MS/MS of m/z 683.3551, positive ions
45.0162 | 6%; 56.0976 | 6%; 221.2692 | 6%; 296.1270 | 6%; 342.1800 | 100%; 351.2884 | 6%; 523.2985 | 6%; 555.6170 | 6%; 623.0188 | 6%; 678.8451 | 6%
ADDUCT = [2M+H]+
NEUTRAL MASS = 341.1739
FORMULA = C19H23N3O3
GROUPS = amide; lactam; pyridine; furan
SMILES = CCN1C(=O)CC(CNC(=O)c2oc(C)cc2C)C1c1cccnc1
NAME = N-{[(2R,3S)-1-ethyl-5-oxo-2-(pyridin-3-yl)pyrrolidin-3-yl]methyl}-3,5-dimethylfuran-2-carboxamide
INSTRUMENT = Bruker timsTOF Pro 2
COLLISION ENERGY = 40 eV
CCS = 264.8
